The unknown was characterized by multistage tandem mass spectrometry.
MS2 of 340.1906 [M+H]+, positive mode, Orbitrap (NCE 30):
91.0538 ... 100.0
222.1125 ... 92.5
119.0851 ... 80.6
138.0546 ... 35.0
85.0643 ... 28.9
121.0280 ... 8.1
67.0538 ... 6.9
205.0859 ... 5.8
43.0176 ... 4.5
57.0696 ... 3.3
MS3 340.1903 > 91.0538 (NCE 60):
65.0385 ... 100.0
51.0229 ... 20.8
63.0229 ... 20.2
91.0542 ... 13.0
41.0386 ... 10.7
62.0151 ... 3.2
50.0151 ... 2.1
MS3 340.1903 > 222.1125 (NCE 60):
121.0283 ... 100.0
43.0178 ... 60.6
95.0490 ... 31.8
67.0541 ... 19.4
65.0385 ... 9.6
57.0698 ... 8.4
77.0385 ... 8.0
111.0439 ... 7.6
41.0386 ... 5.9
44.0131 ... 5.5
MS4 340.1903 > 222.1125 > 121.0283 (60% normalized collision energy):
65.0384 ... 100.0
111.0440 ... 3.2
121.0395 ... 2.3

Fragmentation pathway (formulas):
C21H26NO3+ -(C14H19NO3)-> C7H7+
C21H26NO3+ -(C9H10)-> C12H16NO3+ -(C5H11NO)-> C7H5O2+
- What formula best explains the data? C21H25NO3
- Annotation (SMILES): O=C(NC(CC)c1ccccc1)c1ccc(OCC2CCCO2)cc1
